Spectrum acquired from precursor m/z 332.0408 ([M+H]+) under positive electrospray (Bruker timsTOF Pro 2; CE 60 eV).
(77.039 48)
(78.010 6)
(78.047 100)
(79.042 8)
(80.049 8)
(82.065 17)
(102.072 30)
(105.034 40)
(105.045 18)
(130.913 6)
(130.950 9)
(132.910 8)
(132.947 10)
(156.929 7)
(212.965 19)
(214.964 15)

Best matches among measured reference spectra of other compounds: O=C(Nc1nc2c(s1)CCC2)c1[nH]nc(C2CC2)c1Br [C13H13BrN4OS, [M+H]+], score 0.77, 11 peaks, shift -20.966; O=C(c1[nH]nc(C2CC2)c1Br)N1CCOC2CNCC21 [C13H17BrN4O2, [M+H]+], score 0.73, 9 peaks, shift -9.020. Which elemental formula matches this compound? C12H15BrFN3O2. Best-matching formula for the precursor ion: C12H16BrFN3O2+. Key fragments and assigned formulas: 212.965 C7H6BrN2O+, 105.045 C6H5N2+, 102.072 C5H9FN+. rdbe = 6. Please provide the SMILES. O=C(c1[nH]nc(C2CC2)c1Br)N1CC(F)CC1CO.
